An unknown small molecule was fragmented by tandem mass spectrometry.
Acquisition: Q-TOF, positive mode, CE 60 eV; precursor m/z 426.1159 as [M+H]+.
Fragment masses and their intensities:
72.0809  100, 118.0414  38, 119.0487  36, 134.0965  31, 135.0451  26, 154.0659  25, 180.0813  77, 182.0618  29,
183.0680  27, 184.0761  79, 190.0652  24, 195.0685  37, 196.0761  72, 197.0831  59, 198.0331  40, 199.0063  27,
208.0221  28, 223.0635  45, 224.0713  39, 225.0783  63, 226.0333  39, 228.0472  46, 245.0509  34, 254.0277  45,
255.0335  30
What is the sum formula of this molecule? C18H23N3O5S2. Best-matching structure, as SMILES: S(=O)(=O)(c1cc(C(=O)Nc2cccc(S(N)(=O)=O)c2)ccc1C)N(CC)CC.
